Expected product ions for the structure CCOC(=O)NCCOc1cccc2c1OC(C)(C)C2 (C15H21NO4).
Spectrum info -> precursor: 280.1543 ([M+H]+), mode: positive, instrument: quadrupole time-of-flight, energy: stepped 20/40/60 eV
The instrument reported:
<5% at m/z 123.0442 [C7H7O2+], 149.0598 [C9H9O2+], 192.0657 [C10H10NO3+].
5-30% at m/z 234.1128 [C13H16NO3+].
>30% at m/z 88.0395 [C3H6NO2+], 116.0709 [C5H10NO2+].
